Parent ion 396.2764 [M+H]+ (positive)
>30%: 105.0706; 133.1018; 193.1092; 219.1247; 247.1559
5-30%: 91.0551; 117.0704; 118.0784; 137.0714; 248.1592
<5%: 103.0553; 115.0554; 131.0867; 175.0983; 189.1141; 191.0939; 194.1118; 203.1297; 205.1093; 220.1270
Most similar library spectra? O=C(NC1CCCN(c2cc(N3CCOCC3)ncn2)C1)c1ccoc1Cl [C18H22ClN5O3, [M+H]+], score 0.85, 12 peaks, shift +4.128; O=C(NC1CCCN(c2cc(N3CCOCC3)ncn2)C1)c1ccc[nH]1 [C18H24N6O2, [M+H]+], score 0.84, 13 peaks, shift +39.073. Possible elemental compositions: C23H33N5O (+1.6 ppm), C15H37N7O3S (+3.2 ppm), C22H37NO5 (+4.9 ppm); 24 CHNOPSFCl formulas within 10 ppm. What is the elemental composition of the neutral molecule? C23H33N5O. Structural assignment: CC(C)c1ccc(CNC2CCCN(c3cc(N4CCOCC4)ncn3)C2)cc1. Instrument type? Bruker timsTOF Pro 2. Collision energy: 60 eV. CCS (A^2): 204.6.
